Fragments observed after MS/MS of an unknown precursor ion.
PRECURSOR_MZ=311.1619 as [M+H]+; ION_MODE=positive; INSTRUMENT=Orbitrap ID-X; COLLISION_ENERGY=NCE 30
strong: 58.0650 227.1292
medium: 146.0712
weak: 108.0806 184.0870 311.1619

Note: [M+H]+ assumed; M = 311.1619 - 1.0073 = 310.1546 Da.
Within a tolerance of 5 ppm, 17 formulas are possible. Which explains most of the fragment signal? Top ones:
C13H27FN2OS2 -0.8 ppm, 94%
C16H18N6O +1.3 ppm, 100%
C12H23FN2O6 +2.0 ppm, 94%
m/z 146.0712 fits C8H8N3+ from C16H18N6O but has no sub-formula in C12H23FN2O6.
Highest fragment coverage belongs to C16H18N6O, which deviates by +1.3 ppm and has RDBE 11.
Candidate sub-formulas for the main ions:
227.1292 C13H15N4+, loss of C3H4N2O
146.0712 C8H8N3+, loss of C8H11N3O
58.0650 C3H8N+, loss of C13H11N5O
Substructures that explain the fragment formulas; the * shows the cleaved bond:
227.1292 *CN1CC2CN(c3ccc(C#N)cn3)CC2C1
146.0712 *CN(C*)c1ccc(C#N)cn1
Final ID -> Cc1nnc(CN2CC3CN(c4ccc(C#N)cn4)CC3C2)o1 | C16H18N6O
